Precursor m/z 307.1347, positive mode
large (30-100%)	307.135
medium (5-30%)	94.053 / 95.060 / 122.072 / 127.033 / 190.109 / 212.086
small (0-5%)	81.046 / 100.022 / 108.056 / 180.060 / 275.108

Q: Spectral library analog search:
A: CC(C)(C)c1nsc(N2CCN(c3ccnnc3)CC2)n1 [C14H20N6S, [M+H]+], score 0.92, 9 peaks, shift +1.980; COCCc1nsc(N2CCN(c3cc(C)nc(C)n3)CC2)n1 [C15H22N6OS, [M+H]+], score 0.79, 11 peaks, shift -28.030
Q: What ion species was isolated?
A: [M+H]+
Q: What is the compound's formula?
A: C13H18N6OS
Q: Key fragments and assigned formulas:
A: 275.108 C12H15N6S+; 212.086 C9H14N3OS+; 180.060 C8H10N3S+; 127.033 C5H7N2S+; 122.072 C6H8N3+; 108.056 C5H6N3+; 81.046 C4H5N2+
Q: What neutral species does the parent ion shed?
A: CH4O (methanol) to 275.108
Q: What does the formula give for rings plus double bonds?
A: 8
Q: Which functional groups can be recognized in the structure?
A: methoxy, piperazine
Q: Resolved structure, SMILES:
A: n1cc(N2CCN(c3nc(CCOC)ns3)CC2)ccn1
Q: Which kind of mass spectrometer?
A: Bruker timsTOF Pro 2
Q: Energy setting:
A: stepped 20/40/60 eV
Q: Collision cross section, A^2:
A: 160.3
